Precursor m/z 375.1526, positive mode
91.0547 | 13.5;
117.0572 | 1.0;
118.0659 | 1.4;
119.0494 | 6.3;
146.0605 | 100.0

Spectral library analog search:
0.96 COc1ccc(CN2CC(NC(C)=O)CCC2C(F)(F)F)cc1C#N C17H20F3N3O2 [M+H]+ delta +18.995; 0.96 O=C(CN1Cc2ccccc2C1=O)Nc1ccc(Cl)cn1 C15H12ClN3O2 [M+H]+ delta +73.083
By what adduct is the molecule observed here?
[M+H]+
Best-fit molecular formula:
C20H20F2N2O3
Annotate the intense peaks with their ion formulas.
146.0605 C9H8NO+, 119.0494 C8H7O+, 91.0547 C7H7+
Which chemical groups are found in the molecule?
methoxy; tertiary amine; nitrile; benzene ring; morpholine
Q: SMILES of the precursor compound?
COc1ccc(CN2CCOC(c3cccc(OC(F)F)c3)C2)cc1C#N
MS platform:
Bruker timsTOF Pro 2
Collision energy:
40 eV
Collision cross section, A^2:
196.2
